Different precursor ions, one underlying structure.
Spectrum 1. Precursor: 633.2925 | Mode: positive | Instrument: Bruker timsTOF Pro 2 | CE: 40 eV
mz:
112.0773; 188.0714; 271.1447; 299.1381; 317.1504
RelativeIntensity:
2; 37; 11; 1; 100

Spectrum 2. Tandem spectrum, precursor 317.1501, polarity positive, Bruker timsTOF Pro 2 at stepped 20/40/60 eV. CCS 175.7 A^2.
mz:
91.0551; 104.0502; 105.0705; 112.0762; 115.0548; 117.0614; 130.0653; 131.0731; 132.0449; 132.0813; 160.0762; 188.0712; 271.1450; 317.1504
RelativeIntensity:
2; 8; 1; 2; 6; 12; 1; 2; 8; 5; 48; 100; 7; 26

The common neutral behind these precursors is 316.1426 from 633.2925 as [2M+H]+; 316.1428 from 317.1501 as [M+H]+.
formula: C17H20N2O4
fragments: from the [M+H]+ precursor, 271.1450 C16H19N2O2+, 188.0712 C11H10NO2+, 160.0762 C10H10NO+, 132.0449 C8H6NO+, 104.0502 C7H6N+
smiles: CC1(C(=O)O)CCN(C(=O)c2cccc(N3CCCC3=O)c2)C1
